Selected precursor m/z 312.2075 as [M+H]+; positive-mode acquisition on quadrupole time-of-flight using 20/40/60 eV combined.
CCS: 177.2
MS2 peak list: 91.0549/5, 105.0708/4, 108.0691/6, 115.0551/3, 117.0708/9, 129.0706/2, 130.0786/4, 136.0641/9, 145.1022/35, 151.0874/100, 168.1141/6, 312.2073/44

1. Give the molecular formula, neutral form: C19H25N3O
2. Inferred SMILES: c1c(C(=O)NCC2CCCc3ccccc32)nn(C)c1C(C)C
